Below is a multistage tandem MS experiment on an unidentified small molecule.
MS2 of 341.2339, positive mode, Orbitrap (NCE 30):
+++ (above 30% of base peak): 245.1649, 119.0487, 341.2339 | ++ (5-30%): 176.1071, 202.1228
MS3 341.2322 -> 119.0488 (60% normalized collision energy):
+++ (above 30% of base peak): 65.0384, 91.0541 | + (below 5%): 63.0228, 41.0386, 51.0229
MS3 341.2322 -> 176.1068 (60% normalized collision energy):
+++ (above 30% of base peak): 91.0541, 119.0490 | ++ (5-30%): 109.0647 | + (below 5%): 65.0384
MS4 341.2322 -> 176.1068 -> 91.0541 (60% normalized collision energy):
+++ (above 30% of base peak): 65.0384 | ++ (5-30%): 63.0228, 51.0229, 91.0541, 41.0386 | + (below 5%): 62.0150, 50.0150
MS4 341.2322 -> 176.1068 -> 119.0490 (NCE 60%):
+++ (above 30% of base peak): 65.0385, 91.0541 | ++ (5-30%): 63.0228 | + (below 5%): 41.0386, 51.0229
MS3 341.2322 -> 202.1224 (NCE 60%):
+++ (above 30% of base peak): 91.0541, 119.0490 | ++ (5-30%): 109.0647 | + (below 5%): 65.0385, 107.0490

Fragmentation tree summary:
C20H29N4O+ -(C12H22N4)-> C8H7O+
C20H29N4O+ -(C9H15N3)-> C11H14NO+ -(C4H7NO)-> C7H7+
C20H29N4O+ -(C9H15N3)-> C11H14NO+ -(C3H7N)-> C8H7O+
C20H29N4O+ -(C7H13N3)-> C13H16NO+
Adduct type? [M+H]+. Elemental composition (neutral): C20H28N4O. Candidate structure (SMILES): Cc1cc(C)n(CCN2CCCN(C(=O)c3ccccc3C)CC2)n1.
